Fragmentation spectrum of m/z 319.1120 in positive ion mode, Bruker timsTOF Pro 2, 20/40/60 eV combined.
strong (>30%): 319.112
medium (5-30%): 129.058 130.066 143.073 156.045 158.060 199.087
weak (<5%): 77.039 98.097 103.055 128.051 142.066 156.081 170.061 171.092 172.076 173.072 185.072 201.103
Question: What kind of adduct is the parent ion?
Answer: [M+H]+
Question: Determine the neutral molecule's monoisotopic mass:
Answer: 318.1038
Question: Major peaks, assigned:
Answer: 199.087 C12H11N2O+; 158.060 C10H8NO+; 156.045 C10H6NO+; 130.066 C9H8N+; 129.058 C9H7N+
Question: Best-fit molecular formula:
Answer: C16H18N2O3S
Question: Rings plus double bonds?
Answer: 9
Question: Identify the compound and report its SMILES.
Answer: CC1CCS(=O)(=O)CCN1C(=O)c1cccc2cnccc12
Question: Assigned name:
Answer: 4-(isoquinoline-5-carbonyl)-5-methyl-1lambda6,4-thiazepane-1,1-dione
